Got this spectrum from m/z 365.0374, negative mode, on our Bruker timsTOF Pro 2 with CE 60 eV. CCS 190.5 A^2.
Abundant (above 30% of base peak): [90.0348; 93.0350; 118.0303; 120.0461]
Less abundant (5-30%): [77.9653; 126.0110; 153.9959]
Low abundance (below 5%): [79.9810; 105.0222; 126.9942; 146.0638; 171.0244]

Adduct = [M-H]-
Formula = C16H15ClN2O4S
Smiles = c1(Cl)cc(S(N)(=O)=O)ccc1C(=O)NC1CCOc2ccccc21
